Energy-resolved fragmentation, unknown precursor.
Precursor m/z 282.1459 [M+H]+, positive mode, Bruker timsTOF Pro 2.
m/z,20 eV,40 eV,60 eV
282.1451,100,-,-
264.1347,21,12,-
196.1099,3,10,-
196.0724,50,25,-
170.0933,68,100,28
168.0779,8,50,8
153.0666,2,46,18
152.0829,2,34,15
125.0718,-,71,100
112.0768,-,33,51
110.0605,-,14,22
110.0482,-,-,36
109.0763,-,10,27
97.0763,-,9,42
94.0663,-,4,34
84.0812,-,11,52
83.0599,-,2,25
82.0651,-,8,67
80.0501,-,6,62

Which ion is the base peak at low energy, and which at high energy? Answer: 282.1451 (C13H20N3O4+) and 125.0718 (C6H9N2O+), respectively.
1. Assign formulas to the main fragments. 264.1347 C13H18N3O3+; 196.0724 C8H10N3O3+; 170.0933 C7H12N3O2+; 168.0779 C7H10N3O2+; 153.0666 C7H9N2O2+; 152.0829 C7H10N3O+; 125.0718 C6H9N2O+; 112.0768 C6H10NO+
2. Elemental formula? C13H19N3O4
3. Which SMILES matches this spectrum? CC1OCCC1C(=O)N1CCC(c2n[nH]c(=O)o2)CC1
